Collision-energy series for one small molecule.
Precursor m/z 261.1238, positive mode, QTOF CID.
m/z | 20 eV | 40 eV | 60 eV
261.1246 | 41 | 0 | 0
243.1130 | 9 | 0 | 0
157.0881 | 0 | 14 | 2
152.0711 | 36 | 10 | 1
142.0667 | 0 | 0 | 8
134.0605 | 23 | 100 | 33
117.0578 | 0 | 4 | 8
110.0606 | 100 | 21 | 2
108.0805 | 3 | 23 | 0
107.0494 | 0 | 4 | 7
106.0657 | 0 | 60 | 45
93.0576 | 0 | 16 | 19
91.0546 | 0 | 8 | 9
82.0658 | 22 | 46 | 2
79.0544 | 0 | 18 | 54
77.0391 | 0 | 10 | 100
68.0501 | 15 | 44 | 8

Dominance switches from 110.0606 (C6H8NO+) to 77.0391 (C6H5+) across the collision energy range.
Question: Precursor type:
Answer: [M+H]+
Question: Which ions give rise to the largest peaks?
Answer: 152.0711 C8H10NO2+, 134.0605 C8H8NO+, 110.0606 C6H8NO+, 108.0805 C7H10N+, 106.0657 C7H8N+, 93.0576 C6H7N+, 82.0658 C5H8N+, 79.0544 C6H7+
Question: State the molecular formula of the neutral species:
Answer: C14H16N2O3
Question: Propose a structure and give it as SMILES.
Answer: Cc1cc(C(=O)O)ccc1NCc1c(C)noc1C
